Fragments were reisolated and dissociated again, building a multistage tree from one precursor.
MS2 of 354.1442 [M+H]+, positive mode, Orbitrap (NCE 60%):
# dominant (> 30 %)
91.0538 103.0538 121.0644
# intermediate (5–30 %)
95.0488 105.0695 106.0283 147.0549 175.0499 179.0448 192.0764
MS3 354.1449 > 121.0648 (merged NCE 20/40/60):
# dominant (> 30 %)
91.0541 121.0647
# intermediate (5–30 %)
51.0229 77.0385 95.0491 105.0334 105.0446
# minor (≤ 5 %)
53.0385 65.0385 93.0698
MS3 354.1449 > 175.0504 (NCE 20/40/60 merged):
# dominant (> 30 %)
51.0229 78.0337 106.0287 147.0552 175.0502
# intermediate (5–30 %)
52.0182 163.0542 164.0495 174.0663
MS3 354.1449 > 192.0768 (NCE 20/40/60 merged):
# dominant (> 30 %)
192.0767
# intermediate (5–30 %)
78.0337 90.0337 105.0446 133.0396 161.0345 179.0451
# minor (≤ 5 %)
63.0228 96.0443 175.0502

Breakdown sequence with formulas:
C19H20N3O4+ -(C11H11N3O3)-> C8H9O+
C19H20N3O4+ -(C10H13NO2)-> C9H7N2O2+
C19H20N3O4+ -(C10H10O2)-> C9H10N3O2+
FORMULA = C19H19N3O4
SMILES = COC(=O)C(Cc1ccccc1)NC(=O)c1cc(C)nc2onc(C)c12
